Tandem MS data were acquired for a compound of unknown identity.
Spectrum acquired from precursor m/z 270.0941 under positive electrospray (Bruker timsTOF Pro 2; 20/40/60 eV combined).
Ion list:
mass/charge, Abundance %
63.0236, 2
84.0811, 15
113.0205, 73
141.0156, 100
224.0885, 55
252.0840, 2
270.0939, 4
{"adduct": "[M+H]+", "formula": "C13H13F2NO3", "name": "1-(3,5-difluorobenzoyl)piperidine-2-carboxylic acid", "smiles": "O=C(O)C1CCCCN1C(=O)c1cc(F)cc(F)c1"}
